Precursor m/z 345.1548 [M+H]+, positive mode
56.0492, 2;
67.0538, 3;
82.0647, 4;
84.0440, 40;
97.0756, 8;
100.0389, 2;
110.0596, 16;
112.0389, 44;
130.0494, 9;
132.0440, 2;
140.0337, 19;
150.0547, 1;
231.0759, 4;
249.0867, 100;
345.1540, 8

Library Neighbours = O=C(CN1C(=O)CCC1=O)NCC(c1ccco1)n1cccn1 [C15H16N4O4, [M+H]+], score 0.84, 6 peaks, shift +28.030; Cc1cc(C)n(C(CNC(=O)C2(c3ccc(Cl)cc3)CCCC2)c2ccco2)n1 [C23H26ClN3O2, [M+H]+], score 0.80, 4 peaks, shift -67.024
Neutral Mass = 344.1485
Candidate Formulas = C18H21FN4S (+1.2 ppm), C11H29N4O2PS2 (+1.7 ppm), C13H25FO9 (-2.1 ppm), C17H20N4O4 (-2.7 ppm); 29 CHNOPSFCl formulas within 5 ppm
Formula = C17H20N4O4
Smiles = C(C(=O)NCC(c1ccco1)n1nc(C)cc1C)N1C(=O)CCC1=O
Instrument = Orbitrap ID-X
Collision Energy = merged NCE 15/20/60
